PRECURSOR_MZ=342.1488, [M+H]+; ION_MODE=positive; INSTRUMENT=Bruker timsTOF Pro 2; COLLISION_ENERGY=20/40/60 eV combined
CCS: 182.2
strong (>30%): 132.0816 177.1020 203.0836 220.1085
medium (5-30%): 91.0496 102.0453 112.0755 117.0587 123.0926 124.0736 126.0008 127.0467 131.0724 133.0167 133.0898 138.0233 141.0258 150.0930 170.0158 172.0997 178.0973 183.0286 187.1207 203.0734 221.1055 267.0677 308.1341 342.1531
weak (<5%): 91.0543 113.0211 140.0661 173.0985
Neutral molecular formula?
C15H23N3O4S
SMILES:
CC(Nc1ccc(CS(=O)(=O)C(C)(C)C)cc1)C(=O)NC(N)=O
What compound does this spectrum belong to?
[2-({4-[(2-methylpropane-2-sulfonyl)methyl]phenyl}amino)propanoyl]urea
